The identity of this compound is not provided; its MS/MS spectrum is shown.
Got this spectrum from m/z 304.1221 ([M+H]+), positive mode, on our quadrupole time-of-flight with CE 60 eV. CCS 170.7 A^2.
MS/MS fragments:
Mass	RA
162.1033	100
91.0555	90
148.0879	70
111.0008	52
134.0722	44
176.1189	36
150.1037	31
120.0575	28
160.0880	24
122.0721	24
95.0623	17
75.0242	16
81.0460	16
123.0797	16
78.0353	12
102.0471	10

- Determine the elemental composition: C16H18ClN3O
- Identified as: 1-[2-(3-chlorophenoxy)ethyl]-3,5-dicyclopropyl-1H-1,2,4-triazole
- Resolved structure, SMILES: Clc1cccc(OCCn2nc(C3CC3)nc2C2CC2)c1
